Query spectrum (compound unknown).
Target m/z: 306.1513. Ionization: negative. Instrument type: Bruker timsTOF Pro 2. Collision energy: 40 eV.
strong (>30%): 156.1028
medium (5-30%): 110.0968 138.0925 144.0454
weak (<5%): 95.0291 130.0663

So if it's [M-H]-, the molecule itself is 306.1513 + 1.0073 = 307.1586 Da.
21 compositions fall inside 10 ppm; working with C17H22FNO3 (+0.7 ppm; RDBE 7).
Major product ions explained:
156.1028 C8H14NO2-, loss of C9H7FO
144.0454 C9H6NO-, loss of C8H15FO2
138.0925 C8H12NO-, loss of C9H9FO2
110.0968 C7H12N-, loss of C10H9FO3
What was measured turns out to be O=C(O)CCC1CCCCN1C(=O)CCc1ccccc1F, i.e. C17H22FNO3.
